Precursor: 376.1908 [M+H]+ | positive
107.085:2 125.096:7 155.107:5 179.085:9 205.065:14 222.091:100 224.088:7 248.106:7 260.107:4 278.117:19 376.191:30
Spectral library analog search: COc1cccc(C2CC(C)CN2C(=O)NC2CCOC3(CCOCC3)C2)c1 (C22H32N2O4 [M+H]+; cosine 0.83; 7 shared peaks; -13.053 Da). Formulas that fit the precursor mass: C13H30FN3O6S (-1.1 ppm), C11H28Cl2FN9 (+1.7 ppm), C16H29N3O5S (+1.9 ppm), C20H21N7O (+7.4 ppm), C20H29N3S2 (+8.6 ppm); 65 CHNOPSFCl formulas within 10 ppm. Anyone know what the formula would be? C16H29N3O5S. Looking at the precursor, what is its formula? C16H30N3O5S+. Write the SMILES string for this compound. CCNS(=O)(=O)C1CCN(C(=O)NC2CCOC3(CCOCC3)C2)C1. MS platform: Bruker timsTOF Pro 2. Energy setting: 20 eV. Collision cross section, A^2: 185.9.
